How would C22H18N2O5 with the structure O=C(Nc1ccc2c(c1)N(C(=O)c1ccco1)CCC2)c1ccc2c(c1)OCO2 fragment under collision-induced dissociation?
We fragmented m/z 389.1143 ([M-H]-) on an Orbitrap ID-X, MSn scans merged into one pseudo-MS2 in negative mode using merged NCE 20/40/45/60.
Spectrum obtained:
Medium [5-30%] at m/z 65.0396 [C5H5-]	91.0183 [C6H3O-]	92.9979 [C5HO2-]	109.0293 [C6H5O2-]	121.0293 [C7H5O2-]	361.1195 [C21H17N2O4-].
Strong [above 30% of base peak] at m/z 93.0345 [C6H5O-]	389.1143 [C22H17N2O5-].
